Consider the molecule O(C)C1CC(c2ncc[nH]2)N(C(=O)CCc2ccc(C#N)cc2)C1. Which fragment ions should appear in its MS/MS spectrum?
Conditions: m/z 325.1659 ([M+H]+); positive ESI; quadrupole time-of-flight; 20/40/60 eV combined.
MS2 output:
68.0496 9
69.0449 17
95.0606 13
100.0759 12
119.0609 100
130.0657 16
168.1140 9
325.1664 71
Collision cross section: 174.0
